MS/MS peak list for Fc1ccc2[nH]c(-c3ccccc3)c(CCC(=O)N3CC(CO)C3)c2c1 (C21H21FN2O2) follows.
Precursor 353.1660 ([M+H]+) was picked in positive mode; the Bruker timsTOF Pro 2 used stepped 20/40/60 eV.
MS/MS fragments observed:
88.0765 8 C4H10NO+
130.0870 2 C6H12NO2+
177.0710 5
196.0691 13
197.0765 16
204.0815 9
222.0720 8 C15H9FN+
223.0794 8 C15H10FN+
224.0877 100 C15H11FN+
266.0983 2 C17H13FNO+
353.1664 21 C21H22FN2O2+
Collision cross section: 184.5
